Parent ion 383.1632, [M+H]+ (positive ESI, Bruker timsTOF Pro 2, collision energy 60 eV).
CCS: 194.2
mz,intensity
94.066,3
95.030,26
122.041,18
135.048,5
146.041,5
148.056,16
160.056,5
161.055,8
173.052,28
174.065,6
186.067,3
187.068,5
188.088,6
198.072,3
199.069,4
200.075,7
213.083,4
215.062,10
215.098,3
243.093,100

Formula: C19H19FN6O2
Fragments: 243.093 C14H12FN2O+, 215.062 C12H8FN2O+, 200.075 C12H9FN2+, 199.069 C12H8FN2+, 187.068 C11H8FN2+, 174.065 C9H8N3O+, 173.052 C10H6FN2+, 95.030 C6H4F+
Smiles: c1(C(=O)N2CCn3c(n[nH]c3=O)C2)nn(-c2cccc(F)c2)c2c1CCCC2
